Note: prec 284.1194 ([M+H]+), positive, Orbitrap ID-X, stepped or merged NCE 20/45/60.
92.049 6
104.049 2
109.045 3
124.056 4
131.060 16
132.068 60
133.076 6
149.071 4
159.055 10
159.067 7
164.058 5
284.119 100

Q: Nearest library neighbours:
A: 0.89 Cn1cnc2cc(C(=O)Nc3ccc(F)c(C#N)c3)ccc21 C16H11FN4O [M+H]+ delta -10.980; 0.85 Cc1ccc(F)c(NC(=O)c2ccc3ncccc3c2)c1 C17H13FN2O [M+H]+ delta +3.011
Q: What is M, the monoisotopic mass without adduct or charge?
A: 283.1121
Q: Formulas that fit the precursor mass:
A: C16H14FN3O (+0.1 ppm), C8H16ClF2N7 (-0.9 ppm), C13H15F2N3O2 (-3.9 ppm); 9 CHNOPSFCl formulas within 5 ppm
Q: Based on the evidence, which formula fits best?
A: C16H14FN3O
Q: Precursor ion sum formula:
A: C16H15FN3O+
Q: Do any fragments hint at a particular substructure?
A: 109.045 = fluorobenzyl
Q: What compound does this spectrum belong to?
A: N-(5-fluoro-2-methylphenyl)-1-methyl-1H-1,3-benzodiazole-5-carboxamide
Q: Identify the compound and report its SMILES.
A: Cc1ccc(F)cc1NC(=O)c1ccc2c(c1)ncn2C
